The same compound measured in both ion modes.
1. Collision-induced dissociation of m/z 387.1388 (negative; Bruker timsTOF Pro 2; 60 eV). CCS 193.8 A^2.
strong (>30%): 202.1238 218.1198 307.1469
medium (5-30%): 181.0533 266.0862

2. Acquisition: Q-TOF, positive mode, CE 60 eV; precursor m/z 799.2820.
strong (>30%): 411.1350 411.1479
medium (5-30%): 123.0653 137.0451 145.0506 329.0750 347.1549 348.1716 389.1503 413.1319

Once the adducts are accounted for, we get 388.1461 from 387.1388 as [M-H]-, 388.1464 from 799.2820 as [2M+Na]+.
Molecular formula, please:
C20H24N2O4S
Top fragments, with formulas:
from the [2M+Na]+ precursor, 411.1350 C20H24N2NaO4S+
Proposed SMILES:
O(C)c1ccccc1NS(=O)(=O)c1ccc(C(=O)N2CCCCCC2)cc1
Library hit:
4-(azepane-1-carbonyl)-N-(2-methoxyphenyl)benzene-1-sulfonamide
